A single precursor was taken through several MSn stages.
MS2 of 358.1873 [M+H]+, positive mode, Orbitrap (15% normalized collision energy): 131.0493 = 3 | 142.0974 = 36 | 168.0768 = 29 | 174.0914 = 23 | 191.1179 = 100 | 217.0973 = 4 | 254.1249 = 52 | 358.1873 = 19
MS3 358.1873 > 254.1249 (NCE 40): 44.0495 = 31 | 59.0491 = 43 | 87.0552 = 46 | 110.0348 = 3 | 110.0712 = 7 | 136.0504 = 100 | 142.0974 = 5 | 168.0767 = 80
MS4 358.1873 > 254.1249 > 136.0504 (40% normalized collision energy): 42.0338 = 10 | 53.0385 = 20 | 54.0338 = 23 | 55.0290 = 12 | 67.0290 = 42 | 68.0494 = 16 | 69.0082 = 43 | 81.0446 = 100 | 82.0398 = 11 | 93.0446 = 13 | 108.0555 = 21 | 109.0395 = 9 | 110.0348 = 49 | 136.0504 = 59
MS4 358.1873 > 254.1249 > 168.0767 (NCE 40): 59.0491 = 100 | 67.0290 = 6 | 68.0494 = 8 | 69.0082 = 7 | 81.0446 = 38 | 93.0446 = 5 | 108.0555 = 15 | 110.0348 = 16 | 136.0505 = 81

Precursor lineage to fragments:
C18H24N5O3+ -(C8H8)-> C10H16N5O3+ -(C4H10N2O2)-> C6H6N3O+
C18H24N5O3+ -(C8H8)-> C10H16N5O3+ -(C3H6N2O)-> C7H10N3O2+
Q: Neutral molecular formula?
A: C18H23N5O3
Q: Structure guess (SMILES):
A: COCCn1ccc(NC(=O)N2CCNC(=O)CC2c2ccccc2)n1
